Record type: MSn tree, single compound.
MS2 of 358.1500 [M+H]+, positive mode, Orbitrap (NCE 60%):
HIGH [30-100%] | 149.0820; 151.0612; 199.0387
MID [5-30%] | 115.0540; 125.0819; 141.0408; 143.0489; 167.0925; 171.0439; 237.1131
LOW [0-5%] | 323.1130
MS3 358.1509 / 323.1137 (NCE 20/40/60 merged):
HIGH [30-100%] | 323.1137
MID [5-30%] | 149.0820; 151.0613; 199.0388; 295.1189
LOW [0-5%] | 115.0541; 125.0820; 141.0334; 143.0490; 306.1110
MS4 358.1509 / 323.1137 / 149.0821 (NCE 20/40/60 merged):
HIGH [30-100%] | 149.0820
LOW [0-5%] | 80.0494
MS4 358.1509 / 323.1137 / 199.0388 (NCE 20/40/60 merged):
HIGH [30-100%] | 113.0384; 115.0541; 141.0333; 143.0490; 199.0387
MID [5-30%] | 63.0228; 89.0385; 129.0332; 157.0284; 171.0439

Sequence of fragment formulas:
C17H20N5O4+, minus H5NO gives C17H15N4O3+, minus C10H6O3 gives C7H9N4+
C17H20N5O4+, minus H5NO gives C17H15N4O3+, minus C5H8N4 gives C12H7O3+
1. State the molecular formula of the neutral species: C17H19N5O4
2. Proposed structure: CC1=C(C(N)=O)C(c2ccc3c(c2)OCO3)n2nc(CCCO)nc2N1
